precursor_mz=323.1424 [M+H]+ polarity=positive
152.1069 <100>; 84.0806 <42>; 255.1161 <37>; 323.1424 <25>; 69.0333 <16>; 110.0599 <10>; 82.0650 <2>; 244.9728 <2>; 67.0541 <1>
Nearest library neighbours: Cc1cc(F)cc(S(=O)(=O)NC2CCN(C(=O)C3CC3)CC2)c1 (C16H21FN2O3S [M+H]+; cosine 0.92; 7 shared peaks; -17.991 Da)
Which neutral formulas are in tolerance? C16H22N2O3S (0.0 ppm), C9H22N8OS2 (-2.1 ppm), C9H19FN8O2S (+4.8 ppm); 21 CHNOPSFCl formulas within 5 ppm
What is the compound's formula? C16H22N2O3S
Major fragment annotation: 255.1161 C12H19N2O2S+, 152.1069 C9H14NO+, 110.0599 C6H8NO+, 84.0806 C5H10N+, 69.0333 C4H5O+
Molecular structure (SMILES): O=C(C1CC1)N1CCC(NS(=O)(=O)c2ccccc2C)CC1
Which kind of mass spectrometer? Orbitrap ID-X
Which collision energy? NCE 20
